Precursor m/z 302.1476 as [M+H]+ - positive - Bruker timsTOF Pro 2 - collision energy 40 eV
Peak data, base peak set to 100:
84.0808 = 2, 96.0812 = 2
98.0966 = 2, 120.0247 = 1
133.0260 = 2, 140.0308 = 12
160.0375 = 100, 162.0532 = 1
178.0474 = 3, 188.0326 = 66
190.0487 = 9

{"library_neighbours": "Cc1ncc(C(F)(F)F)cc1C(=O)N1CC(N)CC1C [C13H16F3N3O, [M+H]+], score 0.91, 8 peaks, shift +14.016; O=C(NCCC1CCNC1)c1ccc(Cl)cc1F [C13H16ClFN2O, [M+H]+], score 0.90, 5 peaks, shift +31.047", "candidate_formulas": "C14H18F3N3O (+0.4 ppm), C10H20N7O2P (-4.3 ppm), C16H19N3O3 (-7.7 ppm), C14H24ClN3S (+7.9 ppm); 28 CHNOPSFCl formulas within 10 ppm", "formula": "C14H18F3N3O", "groups": "amide; primary amine; pyridine; pyrrolidine; trifluoromethyl", "smiles": "n1cc(C(F)(F)F)cc(C(=O)N2CC(C)C(CN)C2)c1C"}
